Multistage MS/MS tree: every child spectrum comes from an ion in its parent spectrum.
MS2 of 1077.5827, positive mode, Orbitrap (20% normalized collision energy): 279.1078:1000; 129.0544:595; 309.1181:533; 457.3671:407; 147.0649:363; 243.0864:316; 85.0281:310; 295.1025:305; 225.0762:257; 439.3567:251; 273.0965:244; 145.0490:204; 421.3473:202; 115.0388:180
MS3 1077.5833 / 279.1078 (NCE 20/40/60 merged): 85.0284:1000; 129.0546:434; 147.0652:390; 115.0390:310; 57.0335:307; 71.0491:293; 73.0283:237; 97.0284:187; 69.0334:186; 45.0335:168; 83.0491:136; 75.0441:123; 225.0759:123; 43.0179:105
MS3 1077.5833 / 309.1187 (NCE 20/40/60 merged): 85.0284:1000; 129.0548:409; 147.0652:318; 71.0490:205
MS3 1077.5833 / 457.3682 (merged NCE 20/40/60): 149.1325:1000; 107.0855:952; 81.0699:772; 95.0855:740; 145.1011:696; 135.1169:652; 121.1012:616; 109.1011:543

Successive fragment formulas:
C53H89O22+, minus C42H70O14 gives C11H19O8+
C53H89O22+, minus C41H68O13 gives C12H21O9+
C53H89O22+, minus C23H40O19 gives C30H49O3+
1. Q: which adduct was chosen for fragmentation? [M+H]+
2. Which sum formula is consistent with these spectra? C53H88O22
3. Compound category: Prenol lipids / Triterpenoids
4. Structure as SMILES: CC1OC(OC2C(OC3COC(OC4CCC5(C)C(CCC6(C)C5CCC57OCC8(CCC(C)(CO)CC85)C(O)CC67C)C4(C)C)C(OC4OC(CO)C(O)C(O)C4O)C3O)OC(CO)C(O)C2O)C(O)C(O)C1O
5. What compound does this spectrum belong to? ardisicrenoside A
